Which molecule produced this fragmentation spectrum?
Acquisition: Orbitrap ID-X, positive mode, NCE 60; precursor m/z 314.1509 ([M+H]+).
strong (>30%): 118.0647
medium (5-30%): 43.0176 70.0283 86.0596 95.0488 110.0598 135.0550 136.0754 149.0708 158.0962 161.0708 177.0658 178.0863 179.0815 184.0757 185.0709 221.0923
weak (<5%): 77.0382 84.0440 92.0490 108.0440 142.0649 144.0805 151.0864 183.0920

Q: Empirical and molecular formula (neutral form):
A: C17H19N3O3
Q: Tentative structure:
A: CC(=O)c1c(N2CCOCC2)nc(=O)n(-c2ccccc2)c1C
Q: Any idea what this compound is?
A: 5-acetyl-6-methyl-4-(4-morpholinyl)-1-phenyl-2(1H)-pyrimidinone
